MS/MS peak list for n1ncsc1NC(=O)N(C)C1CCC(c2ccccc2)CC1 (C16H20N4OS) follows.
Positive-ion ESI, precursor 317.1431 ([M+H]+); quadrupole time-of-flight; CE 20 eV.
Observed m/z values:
MZ <- c(81.0701, 91.0545, 102.0121, 117.0705, 127.9918, 157.1016, 159.0339, 159.1175, 190.1595, 216.1388, 317.1431)
rel_int <- c(8, 28, 5, 2, 12, 22, 7, 100, 22, 61, 46)
ion <- c("C6H9+", "C7H7+", "C2H4N3S+", "C9H9+", "C3H2N3OS+", "C12H13+", "C4H7N4OS+", "C12H15+", "C13H20N+", "C14H18NO+", "C16H21N4OS+")
CCS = 183.7
